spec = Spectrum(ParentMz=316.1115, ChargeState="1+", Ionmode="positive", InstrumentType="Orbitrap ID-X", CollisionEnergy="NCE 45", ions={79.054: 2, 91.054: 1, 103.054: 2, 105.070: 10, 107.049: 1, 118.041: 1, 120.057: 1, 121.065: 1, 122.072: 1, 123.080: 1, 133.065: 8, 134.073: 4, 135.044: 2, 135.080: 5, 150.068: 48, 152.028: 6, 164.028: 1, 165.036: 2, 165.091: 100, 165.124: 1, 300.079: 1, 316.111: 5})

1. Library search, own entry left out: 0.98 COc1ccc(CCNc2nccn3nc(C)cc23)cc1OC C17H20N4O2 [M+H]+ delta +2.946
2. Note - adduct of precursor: [M+H]+
3. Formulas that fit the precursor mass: C16H17N3O2S (+0.2 ppm), C11H18ClN7S (+3.0 ppm), C13H15F6NO (-5.0 ppm); 23 CHNOPSFCl formulas within 5 ppm
4. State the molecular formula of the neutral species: C16H17N3O2S
5. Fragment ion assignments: 165.091 C10H13O2+, 152.028 C6H6N3S+, 150.068 C9H10O2+, 135.080 C9H11O+, 134.073 C9H10O+, 133.065 C9H9O+, 105.070 C8H9+
6. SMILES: COc1ccc(CCNc2ncnc3sccc23)cc1OC
